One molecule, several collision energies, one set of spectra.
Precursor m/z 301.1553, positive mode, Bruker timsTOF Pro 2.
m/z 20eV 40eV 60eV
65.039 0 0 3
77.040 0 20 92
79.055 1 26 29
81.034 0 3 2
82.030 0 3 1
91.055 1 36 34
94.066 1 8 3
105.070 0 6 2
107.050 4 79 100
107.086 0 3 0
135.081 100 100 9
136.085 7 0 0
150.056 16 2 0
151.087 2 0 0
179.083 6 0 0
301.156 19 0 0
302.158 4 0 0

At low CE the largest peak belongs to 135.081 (C9H11O+); by high CE, 107.050 (C7H7O+) is largest.
{"adduct": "[M+H]+", "formula": "C17H20N2O3", "smiles": "CCOc1cccc(CNC(=O)C2(c3cc(C)no3)CC2)c1", "name": "N-[(3-ethoxyphenyl)methyl]-1-(3-methyl-1,2-oxazol-5-yl)cyclopropane-1-carboxamide"}
